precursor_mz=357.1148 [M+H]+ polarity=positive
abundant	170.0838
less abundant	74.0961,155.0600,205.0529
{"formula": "C15H21ClN4O2S", "smiles": "c1cn(C)c(C(NS(=O)(=O)N(CC)CC)c2ccc(Cl)cc2)n1", "instrument": "Orbitrap ID-X", "collision_energy": "NCE 60"}
